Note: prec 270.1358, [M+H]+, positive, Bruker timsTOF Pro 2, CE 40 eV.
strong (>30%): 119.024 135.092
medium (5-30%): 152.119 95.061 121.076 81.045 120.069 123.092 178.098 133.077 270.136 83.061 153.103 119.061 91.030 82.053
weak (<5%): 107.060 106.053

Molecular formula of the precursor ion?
C14H16N5O+
Q: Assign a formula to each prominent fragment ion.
152.119 C8H14N3+; 135.092 C8H11N2+; 121.076 C7H9N2+; 119.024 C6H3N2O+; 95.061 C5H7N2+
Give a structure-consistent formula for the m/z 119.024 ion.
C6H3N2O+
Best-fit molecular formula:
C14H15N5O
Hydrogen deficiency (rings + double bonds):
10
Deduced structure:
N#Cc1cc(C(=O)NCC2CCc3nccn3C2)c[nH]1
